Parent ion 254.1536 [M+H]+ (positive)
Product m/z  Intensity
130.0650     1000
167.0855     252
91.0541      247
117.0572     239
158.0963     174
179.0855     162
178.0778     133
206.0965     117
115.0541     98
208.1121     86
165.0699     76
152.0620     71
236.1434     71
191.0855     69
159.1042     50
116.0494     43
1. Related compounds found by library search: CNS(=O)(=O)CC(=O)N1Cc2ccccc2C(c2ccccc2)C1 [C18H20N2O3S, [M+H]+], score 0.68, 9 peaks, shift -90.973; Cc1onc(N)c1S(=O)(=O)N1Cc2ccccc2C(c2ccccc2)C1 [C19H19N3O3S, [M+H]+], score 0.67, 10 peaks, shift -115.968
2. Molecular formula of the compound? C17H19NO
3. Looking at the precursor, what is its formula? C17H20NO+
4. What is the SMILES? OC(c1ccccc1)(c1ccccc1)C1CCCN1
5. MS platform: Orbitrap ID-X
6. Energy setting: NCE 60
